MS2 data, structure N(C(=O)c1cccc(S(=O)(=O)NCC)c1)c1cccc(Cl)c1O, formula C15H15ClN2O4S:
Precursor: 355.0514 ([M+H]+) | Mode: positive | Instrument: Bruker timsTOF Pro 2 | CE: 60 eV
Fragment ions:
mass_to_charge:220.0166, int:27
mass_to_charge:168.9957, int:9, ann:C7H5O3S+
mass_to_charge:164.0265, int:17
mass_to_charge:136.0762, int:26
mass_to_charge:121.0287, int:18, ann:C7H5O2+
mass_to_charge:120.0211, int:9
mass_to_charge:118.0664, int:10
mass_to_charge:108.0816, int:19
mass_to_charge:105.0338, int:100, ann:C7H5O+
mass_to_charge:104.0263, int:11
mass_to_charge:93.0572, int:8, ann:C6H7N+
mass_to_charge:93.0341, int:16, ann:C6H5O+
mass_to_charge:92.0261, int:11
mass_to_charge:91.0543, int:29
mass_to_charge:80.0498, int:9, ann:C5H6N+
mass_to_charge:77.0389, int:70, ann:C6H5+
mass_to_charge:75.0233, int:59, ann:C6H3+
mass_to_charge:74.0155, int:10, ann:C6H2+
mass_to_charge:65.0392, int:10, ann:C5H5+
